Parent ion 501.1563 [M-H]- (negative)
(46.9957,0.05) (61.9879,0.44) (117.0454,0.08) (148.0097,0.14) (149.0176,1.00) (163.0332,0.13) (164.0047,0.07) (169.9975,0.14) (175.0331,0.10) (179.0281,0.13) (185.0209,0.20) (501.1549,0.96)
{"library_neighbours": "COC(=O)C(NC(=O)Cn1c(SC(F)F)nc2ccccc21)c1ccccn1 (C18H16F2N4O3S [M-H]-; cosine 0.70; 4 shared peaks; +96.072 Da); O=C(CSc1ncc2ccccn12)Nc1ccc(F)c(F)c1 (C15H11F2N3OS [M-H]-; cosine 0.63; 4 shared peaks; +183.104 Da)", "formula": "C23H30N6OS3", "groups": "amide; tertiary amine; thioether; benzene ring; pyridine; piperazine; imidazole", "smiles": "CSc1cc(C)nc(SC)c1NC(=O)CN1CCN(CCSc2nc3ccccc3[nH]2)CC1", "instrument": "Orbitrap ID-X", "collision_energy": "stepped or merged NCE 20/45/60"}
